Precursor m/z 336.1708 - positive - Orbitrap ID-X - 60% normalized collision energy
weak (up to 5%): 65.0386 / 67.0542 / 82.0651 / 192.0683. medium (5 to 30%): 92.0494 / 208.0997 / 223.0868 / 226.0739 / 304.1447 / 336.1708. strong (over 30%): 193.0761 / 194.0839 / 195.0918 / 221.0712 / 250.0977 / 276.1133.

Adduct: [M+H]+
Candidate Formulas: C20H21N3O2 (+0.4 ppm), C14H26ClF4NO (-1.1 ppm), C14H27Cl2N5 (-2.5 ppm), C18H26NO3P (-4.5 ppm); 18 CHNOPSFCl formulas within 5 ppm
Formula: C20H21N3O2
Fragments: 304.1447 C19H18N3O+; 276.1133 C17H14N3O+; 250.0977 C15H12N3O+; 221.0712 C14H9N2O+; 195.0918 C13H11N2+; 194.0839 C13H10N2+; 193.0761 C13H9N2+; 92.0494 C6H6N+
Smiles: COC1CCCN(C(=O)c2ccc(-n3cnc4ccccc43)cc2)C1
